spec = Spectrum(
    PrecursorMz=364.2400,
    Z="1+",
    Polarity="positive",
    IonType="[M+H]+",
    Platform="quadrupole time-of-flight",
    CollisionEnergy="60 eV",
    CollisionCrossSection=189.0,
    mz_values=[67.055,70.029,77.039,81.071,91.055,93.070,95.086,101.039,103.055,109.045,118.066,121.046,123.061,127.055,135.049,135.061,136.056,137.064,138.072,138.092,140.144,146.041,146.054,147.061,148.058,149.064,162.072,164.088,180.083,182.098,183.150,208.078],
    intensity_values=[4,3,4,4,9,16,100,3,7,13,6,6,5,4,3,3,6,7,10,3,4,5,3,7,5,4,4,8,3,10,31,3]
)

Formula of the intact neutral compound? C20H30FN3O2
Propose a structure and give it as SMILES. CN(C)CC1(CNC(=O)N2CCOC(c3cccc(F)c3)C2)CCCC1
